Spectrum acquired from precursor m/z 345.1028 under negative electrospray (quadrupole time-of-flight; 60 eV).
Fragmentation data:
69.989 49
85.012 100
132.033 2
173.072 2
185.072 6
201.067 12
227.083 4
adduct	[M-H]-
formula	C16H18N4O3S
smiles	CCc1nnsc1C(=O)Nc1ccc(N2CCCC2=O)c(OC)c1
